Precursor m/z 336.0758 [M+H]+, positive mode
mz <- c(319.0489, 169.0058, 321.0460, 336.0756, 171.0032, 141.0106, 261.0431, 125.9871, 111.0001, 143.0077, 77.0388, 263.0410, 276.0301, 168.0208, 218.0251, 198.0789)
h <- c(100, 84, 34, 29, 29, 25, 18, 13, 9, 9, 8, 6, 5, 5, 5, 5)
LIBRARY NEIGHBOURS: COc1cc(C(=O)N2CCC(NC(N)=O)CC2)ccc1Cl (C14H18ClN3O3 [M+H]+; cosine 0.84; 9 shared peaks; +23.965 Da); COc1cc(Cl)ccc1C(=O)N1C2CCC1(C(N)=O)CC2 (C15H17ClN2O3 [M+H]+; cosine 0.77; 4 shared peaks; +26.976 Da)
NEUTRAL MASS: 335.0673
FORMULA: C15H14ClN3O4
DIAGNOSTIC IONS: 77.0388 = phenyl
RDBE: 10
SMILES: COc1cc(Cl)cc(C(=O)Nc2cnc(OC)c(C(N)=O)c2)c1
INSTRUMENT: Bruker timsTOF Pro 2
COLLISION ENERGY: 20/40/60 eV combined
CCS: 184.7
